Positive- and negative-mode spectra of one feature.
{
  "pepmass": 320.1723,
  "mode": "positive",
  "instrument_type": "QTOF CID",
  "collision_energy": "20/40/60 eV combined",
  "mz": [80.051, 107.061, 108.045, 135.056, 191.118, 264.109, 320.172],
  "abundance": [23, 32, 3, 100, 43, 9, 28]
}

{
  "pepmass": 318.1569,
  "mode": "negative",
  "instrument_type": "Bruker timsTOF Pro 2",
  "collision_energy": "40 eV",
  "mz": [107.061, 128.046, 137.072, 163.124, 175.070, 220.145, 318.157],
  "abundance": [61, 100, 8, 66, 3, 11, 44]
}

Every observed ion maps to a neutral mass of 319.1650 from 320.1723 as [M+H]+, 319.1642 from 318.1569 as [M-H]-.
Proposed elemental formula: C15H21N5O3. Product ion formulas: from the [M+H]+ precursor, 264.109 C11H14N5O3+, 191.118 C11H15N2O+, 135.056 C7H7N2O+, 107.061 C6H7N2+. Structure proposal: CCC(C)n1ncc(C(=O)N(C)Cc2noc(O)n2)c1C1CC1.
